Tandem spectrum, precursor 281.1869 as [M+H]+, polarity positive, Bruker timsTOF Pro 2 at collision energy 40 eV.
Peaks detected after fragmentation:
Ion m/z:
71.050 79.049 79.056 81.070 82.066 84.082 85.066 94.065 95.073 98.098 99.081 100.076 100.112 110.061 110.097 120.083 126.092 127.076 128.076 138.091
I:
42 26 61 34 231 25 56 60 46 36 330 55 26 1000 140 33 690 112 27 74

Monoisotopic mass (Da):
280.1787
What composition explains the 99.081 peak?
C6H11O+
Assigned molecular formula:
C15H24N2O3
Substructure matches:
amide
Best-matching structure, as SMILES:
C(NC(=O)C1CCCOC1C)c1c(CC)noc1CC
